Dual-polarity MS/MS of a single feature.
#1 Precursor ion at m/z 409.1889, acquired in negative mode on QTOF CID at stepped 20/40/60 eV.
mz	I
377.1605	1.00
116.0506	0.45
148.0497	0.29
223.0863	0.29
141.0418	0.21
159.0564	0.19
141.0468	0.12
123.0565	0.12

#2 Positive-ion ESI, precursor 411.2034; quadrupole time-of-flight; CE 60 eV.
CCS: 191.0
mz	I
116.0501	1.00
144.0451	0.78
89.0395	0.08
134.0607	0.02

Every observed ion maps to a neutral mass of 410.1962 from 409.1889 as [M-H]-; 410.1961 from 411.2034 as [M+H]+.
formula	C22H26N4O4
fragments	from the [M+H]+ precursor, 144.0451 C9H6NO+; 116.0501 C8H6N+
smiles	COC1(c2nc(C3CCOCC3)no2)CCN(C(=O)c2cccc3cc[nH]c23)CC1
